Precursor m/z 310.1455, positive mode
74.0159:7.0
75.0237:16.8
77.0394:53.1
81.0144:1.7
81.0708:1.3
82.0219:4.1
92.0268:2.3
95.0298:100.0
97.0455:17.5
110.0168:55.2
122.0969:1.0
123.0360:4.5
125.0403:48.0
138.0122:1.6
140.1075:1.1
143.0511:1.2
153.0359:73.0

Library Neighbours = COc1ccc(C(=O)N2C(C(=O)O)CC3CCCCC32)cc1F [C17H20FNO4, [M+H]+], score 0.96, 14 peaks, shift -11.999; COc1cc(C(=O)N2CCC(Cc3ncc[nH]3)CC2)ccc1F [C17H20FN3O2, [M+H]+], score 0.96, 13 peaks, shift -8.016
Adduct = [M+H]+
Formula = C16H20FNO4
Smiles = COc1ccc(C(=O)N2CCCCC2CCC(=O)O)cc1F
Instrument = Bruker timsTOF Pro 2
Collision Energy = 60 eV
Ccs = 170.4
